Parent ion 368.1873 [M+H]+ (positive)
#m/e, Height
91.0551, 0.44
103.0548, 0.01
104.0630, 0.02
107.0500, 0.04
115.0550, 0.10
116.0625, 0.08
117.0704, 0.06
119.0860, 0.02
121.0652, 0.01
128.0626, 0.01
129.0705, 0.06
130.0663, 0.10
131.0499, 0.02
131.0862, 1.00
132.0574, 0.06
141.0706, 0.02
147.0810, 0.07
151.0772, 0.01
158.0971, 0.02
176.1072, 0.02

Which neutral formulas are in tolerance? C16H31Cl2N3O2 (+1.9 ppm), C17H28F3NO2S (+2.0 ppm), C13H27FN5O4P (+4.2 ppm), C22H25NO4 (+4.5 ppm), C14H29N3O6S (+6.3 ppm); 50 CHNOPSFCl formulas within 10 ppm. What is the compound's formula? C22H25NO4. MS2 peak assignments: 147.0810 C10H11O+, 131.0862 C10H11+, 130.0663 C9H8N+, 129.0705 C10H9+, 117.0704 C9H9+, 116.0625 C9H8+, 115.0550 C9H7+, 91.0551 C7H7+. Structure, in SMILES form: COc1cccc(C(C)(CC(=O)O)NC(=O)C2CCCc3ccccc32)c1. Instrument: Bruker timsTOF Pro 2. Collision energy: 60 eV. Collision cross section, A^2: 185.2.
